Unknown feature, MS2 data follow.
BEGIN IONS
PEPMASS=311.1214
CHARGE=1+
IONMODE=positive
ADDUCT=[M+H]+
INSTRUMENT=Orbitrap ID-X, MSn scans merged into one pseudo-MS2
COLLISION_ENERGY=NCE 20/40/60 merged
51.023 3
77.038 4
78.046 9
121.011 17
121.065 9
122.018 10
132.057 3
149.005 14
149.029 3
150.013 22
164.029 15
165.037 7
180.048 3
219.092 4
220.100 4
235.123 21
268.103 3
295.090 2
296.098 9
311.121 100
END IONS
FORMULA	C18H18N2OS
GROUPS	methoxy; aniline nitrogen; benzene ring; thiazole
SMILES	c1(Nc2nc(-c3ccc(OC)cc3)cs2)cccc(C)c1C
